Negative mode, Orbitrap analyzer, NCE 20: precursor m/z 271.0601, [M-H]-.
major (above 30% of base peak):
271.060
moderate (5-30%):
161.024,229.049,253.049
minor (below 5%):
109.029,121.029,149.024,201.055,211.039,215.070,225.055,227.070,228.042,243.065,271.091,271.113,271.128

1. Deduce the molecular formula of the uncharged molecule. C15H12O5
2. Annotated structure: O=C1COc2cc(O)ccc2-c2cc(O)c(O)cc2C1
3. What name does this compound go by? Protosappanin A
